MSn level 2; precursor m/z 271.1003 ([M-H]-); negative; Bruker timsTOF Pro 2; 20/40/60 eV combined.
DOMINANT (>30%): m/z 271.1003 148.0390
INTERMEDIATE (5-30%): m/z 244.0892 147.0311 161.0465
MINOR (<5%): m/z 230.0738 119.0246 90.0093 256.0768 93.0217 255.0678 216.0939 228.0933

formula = C14H13FN4O
fragments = 161.0465 C7H5N4O-, 148.0390 C6H4N4O-, 147.0311 C6H3N4O-
smiles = Cc1cc(CNc2ncnc3onc(C)c23)ccc1F
name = N-[(4-fluoro-3-methylphenyl)methyl]-3-methyl-[1,2]oxazolo[5,4-d]pyrimidin-4-amine
